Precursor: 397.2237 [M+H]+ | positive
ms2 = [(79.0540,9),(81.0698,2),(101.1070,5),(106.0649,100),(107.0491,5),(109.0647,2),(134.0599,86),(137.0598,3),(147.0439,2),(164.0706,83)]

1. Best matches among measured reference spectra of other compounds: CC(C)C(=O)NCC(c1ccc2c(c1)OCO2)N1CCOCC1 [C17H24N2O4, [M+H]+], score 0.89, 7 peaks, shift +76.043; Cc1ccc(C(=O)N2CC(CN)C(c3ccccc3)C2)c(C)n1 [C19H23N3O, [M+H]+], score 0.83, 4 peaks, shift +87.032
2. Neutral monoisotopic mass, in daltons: 396.2161
3. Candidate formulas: C14H30ClFN8O2 (0.0 ppm), C22H28N4O3 (+0.7 ppm), C22H36O2S2 (+1.9 ppm), C18H36O7S (-4.4 ppm), C15H25FN10O2 (+4.6 ppm); 31 CHNOPSFCl formulas within 5 ppm
4. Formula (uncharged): C22H28N4O3
5. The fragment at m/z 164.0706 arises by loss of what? C13H19N3O
6. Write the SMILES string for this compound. Cc1ccc(NC(=O)NCC(c2ccc3c(c2)OCO3)N2CCN(C)CC2)cc1
7. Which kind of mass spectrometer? Orbitrap ID-X
8. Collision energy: NCE 60%
